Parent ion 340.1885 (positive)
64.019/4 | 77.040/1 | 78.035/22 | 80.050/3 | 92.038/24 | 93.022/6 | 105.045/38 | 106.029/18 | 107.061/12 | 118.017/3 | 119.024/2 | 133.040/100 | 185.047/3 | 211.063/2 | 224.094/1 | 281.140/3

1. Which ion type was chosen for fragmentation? [M+H]+
2. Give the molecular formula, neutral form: C17H21N7O
3. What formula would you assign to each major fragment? 133.040 C7H5N2O+; 107.061 C6H7N2+; 105.045 C6H5N2+; 92.038 C5H4N2+; 78.035 C5H4N+; 64.019 C4H2N+
4. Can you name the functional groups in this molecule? amide; pyridine; pyrazole
5. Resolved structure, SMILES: Cn1nnc2cc(C(=O)Nc3cc(C4CCCCCC4)[nH]n3)cnc21
6. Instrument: Bruker timsTOF Pro 2
7. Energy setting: 60 eV
8. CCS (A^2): 193.3
